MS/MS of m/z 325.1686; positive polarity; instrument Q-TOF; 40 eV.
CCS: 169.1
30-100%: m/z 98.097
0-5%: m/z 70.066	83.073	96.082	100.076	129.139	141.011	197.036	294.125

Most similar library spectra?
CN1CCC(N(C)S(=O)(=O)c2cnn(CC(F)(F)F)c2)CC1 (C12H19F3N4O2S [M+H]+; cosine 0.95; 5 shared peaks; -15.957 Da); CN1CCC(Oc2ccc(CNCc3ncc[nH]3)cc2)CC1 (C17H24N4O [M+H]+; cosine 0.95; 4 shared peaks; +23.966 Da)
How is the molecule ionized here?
[M+H]+
Assigned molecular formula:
C17H25ClN2O2
What's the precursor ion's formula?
C17H26ClN2O2+
Fragment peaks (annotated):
129.139 C7H17N2+; 98.097 C6H12N+; 96.082 C6H10N+; 70.066 C4H8N+
What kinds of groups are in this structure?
amide, tertiary amine, benzene ring, piperidine, aryl chloride
SMILES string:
CN1CCC(N(C)C(=O)CCCOc2ccccc2Cl)CC1
Any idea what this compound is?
4-(2-chlorophenoxy)-N-methyl-N-(1-methylpiperidin-4-yl)butanamide
